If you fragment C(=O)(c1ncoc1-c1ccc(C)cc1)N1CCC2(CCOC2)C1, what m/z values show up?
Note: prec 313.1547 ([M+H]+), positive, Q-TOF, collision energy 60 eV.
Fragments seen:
m/z;Intensity;Ion
77.0393;0.129;C6H5+
91.0549;0.562;C7H7+
102.0470;0.021;
103.0550;0.937;
119.0501;1.000;C8H7O+
128.0503;0.024;C9H6N+
130.0659;0.828;C9H8N+
158.0608;0.088;C10H8NO+
186.0557;0.023;C11H8NO2+
Ion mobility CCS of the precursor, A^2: 172.1
